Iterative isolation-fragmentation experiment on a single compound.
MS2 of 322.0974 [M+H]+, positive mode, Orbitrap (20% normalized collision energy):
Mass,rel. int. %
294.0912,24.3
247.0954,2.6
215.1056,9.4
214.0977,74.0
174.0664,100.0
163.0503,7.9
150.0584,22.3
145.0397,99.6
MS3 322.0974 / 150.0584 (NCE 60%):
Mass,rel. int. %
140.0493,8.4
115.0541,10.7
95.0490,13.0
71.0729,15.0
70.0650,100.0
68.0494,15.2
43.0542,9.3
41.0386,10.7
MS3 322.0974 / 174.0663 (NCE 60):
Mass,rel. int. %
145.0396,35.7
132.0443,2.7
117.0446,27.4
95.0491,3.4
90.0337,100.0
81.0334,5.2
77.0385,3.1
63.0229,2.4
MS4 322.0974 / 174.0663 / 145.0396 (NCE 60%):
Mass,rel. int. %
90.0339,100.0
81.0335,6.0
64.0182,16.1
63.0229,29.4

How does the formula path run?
C13H16N5O3S+, minus C8H4N4O gives C5H12NO2S+
{"formula": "C13H15N5O3S", "smiles": "CS(=O)(=O)C1CCN(C(=O)c2ccccc2-n2cnnn2)C1"}
